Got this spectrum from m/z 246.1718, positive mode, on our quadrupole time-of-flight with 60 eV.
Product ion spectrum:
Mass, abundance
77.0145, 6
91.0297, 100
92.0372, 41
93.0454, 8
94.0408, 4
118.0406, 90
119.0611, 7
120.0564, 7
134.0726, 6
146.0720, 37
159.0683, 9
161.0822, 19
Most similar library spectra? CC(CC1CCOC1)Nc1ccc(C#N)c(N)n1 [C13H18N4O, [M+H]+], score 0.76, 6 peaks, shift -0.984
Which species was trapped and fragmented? [M+H]+
Identify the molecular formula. C13H19N5
What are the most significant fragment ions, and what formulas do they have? 118.0406 C6H4N3+, 92.0372 C5H4N2+, 91.0297 C5H3N2+
Proper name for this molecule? 2-methyl-6-[4-(propan-2-yl)piperazin-1-yl]pyrimidine-4-carbonitrile
Give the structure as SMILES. Cc1nc(C#N)cc(N2CCN(C(C)C)CC2)n1
